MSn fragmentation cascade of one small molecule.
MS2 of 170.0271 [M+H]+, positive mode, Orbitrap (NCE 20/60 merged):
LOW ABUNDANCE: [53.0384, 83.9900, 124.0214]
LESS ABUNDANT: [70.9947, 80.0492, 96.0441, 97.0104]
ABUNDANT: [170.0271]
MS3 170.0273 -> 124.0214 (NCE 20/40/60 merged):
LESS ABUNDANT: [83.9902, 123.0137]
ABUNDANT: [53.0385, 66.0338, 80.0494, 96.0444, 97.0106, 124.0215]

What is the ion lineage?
C7H8NO2S+ -(CH2O2)-> C6H6NS+
Formula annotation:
C7H7NO2S
Inferred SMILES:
O=C(O)c1nc2c(s1)CCC2
